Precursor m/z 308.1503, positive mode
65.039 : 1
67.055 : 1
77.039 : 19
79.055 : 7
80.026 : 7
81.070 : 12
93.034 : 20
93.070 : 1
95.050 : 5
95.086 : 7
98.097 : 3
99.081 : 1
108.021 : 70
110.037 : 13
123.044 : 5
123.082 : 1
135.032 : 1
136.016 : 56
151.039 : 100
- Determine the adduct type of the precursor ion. [M+H]+
- Possible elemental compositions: C16H21NO5 (+3.4 ppm), C11H21F4NO4 (+7.7 ppm), C11H19F2N5O3 (-8.4 ppm), C7H20F3N7OS (+9.1 ppm); 23 CHNOPSFCl formulas within 10 ppm
- State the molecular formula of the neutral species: C16H21NO5
- Major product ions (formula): 151.039 C8H7O3+; 108.021 C6H4O2+; 93.034 C6H5O+
- Elucidated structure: COc1cccc(C(=O)NC2(CC(=O)O)CCCCC2)c1O
- Instrument: Bruker timsTOF Pro 2
- Collision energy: 60 eV
- CCS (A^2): 169.1
